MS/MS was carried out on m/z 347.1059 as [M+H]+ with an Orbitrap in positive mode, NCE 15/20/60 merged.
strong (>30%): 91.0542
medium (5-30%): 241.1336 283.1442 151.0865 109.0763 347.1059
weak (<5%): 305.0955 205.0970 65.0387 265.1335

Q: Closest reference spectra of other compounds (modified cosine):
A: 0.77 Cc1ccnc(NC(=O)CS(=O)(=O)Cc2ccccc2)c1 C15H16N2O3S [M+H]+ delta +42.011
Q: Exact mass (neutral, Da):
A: 346.0987
Q: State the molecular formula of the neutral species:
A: C17H18N2O4S
Q: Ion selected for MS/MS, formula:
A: C17H19N2O4S+
Q: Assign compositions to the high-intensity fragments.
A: 151.0865 C8H11N2O+, 109.0763 C6H9N2+, 91.0542 C7H7+
Q: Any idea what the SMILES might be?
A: CC(=O)Nc1cccc(NC(=O)CS(=O)(=O)Cc2ccccc2)c1
Q: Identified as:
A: N-[3-(acetylamino)phenyl]-2-(benzylsulfonyl)acetamide
